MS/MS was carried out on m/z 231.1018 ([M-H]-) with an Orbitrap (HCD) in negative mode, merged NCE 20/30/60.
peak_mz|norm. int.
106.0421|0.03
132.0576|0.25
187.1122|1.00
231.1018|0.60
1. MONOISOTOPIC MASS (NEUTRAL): 232.1099
2. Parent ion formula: C14H15O3-
3. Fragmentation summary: 187.1122 C13H15O-, 132.0576 C9H8O-
4. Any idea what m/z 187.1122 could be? C13H15O-
5. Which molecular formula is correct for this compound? C14H16O3
6. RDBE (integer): 7
7. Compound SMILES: CC1(C)CC2(CC2C(=O)O)c2ccccc2O1
